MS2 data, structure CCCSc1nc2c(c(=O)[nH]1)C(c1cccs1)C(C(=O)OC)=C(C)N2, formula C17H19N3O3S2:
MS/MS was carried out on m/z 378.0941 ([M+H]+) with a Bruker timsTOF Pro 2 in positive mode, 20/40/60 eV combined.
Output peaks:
# over 30%
161.0349; 193.0615; 252.0442 [C10H10N3O3S+]; 294.0912 [C13H16N3O3S+]
# 5 to 30%
133.0397; 137.0700; 165.0661; 235.0192
Collision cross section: 280.2
